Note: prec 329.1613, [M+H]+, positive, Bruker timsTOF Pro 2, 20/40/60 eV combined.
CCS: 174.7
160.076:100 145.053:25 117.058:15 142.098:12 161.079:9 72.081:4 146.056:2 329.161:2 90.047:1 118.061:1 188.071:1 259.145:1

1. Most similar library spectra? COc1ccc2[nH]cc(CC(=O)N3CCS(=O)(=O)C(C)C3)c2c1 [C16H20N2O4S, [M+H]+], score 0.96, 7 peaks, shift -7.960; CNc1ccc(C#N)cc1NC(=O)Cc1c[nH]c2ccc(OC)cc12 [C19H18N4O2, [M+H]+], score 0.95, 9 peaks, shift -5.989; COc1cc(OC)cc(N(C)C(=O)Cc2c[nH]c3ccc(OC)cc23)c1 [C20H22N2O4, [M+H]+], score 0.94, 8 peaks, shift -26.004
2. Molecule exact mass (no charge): 328.1535
3. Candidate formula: C17H20N4O3
4. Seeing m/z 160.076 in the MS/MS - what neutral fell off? C7H11N3O2
5. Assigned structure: c12ccc(OC)cc1c(CC(=O)NC(c1ncon1)C(C)C)c[nH]2
